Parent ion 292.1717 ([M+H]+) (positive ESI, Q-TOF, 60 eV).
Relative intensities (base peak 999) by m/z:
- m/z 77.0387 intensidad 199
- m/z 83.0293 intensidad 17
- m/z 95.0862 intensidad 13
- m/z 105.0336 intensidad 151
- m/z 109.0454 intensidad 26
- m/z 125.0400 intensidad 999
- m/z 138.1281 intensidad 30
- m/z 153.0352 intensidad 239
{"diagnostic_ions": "109.0454 = fluorobenzyl, 105.0336 = benzoyl, 77.0387 = phenyl", "formula": "C17H22FNO2", "groups": "carboxylic acid; tertiary amine; benzene ring; pyrrolidine; aryl fluoride", "smiles": "O=C(O)c1ccc(CN2CCC3(CCCCC3)C2)cc1F"}
